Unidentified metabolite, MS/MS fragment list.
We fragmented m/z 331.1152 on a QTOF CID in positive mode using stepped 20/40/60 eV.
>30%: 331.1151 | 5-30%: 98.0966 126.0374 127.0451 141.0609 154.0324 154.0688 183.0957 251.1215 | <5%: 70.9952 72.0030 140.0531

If [M+H]+ is correct, the neutral compound is 331.1152 - 1.0073 = 330.1079 Da.
Taking C14H22N2O3S2 from the 69 candidates at 10 ppm (+2.2 ppm error, RDBE 5).
Formulas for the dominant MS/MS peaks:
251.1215 C13H19N2OS+, loss of CH4O2S
154.0324 C7H8NOS+, loss of C7H15NO2S
127.0451 C6H9NS+, loss of C8H14NO3S
126.0374 C6H8NS+, loss of C8H15NO3S
98.0966 C6H12N+, loss of C8H11NO3S2
Observed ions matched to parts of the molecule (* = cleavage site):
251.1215 *C1CCCN(C(=O)c2sc(CC)nc2C)CC1
154.0324 *C(=O)c1sc(CC)nc1C
127.0451 *c1sc(CC)nc1C
126.0374 *c1sc(CC)nc1C
Which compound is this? 1-(2-ethyl-4-methyl-1,3-thiazole-5-carbonyl)-4-methanesulfonylazepane, C14H22N2O3S2, SMILES CCc1nc(C)c(C(=O)N2CCCC(S(C)(=O)=O)CC2)s1.
